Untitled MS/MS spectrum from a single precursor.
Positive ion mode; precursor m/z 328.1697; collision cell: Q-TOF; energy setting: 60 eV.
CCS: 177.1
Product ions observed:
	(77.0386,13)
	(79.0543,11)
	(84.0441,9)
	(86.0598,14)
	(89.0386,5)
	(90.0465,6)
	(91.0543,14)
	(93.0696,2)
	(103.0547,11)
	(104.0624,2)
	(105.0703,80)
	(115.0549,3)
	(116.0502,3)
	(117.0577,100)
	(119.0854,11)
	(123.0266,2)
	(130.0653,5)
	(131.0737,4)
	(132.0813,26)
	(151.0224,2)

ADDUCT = [M+H]+
FORMULA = C15H25N3O3S
SMILES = Cc1ccc(C(CNS(=O)(=O)N2CCOCC2)N(C)C)cc1
